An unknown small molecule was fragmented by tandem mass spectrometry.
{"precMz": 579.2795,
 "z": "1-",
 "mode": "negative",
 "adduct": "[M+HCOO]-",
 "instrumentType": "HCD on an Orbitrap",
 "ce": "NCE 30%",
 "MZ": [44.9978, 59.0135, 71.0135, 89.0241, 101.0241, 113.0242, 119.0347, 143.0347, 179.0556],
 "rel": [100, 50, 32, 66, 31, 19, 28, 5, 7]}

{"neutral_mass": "534.2829", "fragments": "101.0241 C4H5O3-; 89.0241 C3H5O3-; 71.0135 C3H3O2-; 59.0135 C2H3O2-; 44.9978 CHO2-", "diagnostic_ions": "113.0242 = hexuronic-acid or hexose ring fragment, 59.0135 = acetate or sugar cross-ring ion", "formula": "C29H42O9", "class": "Steroids and steroid derivatives / Steroidal glycosides", "groups": "lactone; alcohol; glycoside; steroid-type tetracycle", "smiles": "CC12CCC(OC3OC(CO)C(O)C(O)C3O)CC1=CCC1C2CCC2(C)C(C3=CC(=O)OC3)CCC12O"}
